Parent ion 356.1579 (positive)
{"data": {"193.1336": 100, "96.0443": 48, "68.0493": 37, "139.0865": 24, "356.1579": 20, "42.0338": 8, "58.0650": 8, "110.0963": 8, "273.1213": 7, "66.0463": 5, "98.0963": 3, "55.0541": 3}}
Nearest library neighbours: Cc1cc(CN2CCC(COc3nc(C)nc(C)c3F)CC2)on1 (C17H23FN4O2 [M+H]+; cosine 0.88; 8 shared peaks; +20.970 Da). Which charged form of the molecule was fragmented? [M+H]+. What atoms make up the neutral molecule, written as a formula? C17H20F3N3O2. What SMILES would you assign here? Cc1cc(CN2CCCC(COc3ncccc3C(F)(F)F)C2)on1. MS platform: Orbitrap ID-X, MSn scans merged into one pseudo-MS2. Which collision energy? NCE 20/30/40/60 merged.
